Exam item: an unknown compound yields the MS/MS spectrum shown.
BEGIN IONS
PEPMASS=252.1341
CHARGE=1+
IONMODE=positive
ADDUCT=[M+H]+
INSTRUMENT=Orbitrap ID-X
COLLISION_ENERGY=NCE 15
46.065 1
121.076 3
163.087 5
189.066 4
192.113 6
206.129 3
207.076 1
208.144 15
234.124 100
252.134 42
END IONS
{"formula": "C12H17N3O3", "smiles": "CCN1C(=O)CCC(C(=O)O)C1c1cnn(C)c1"}
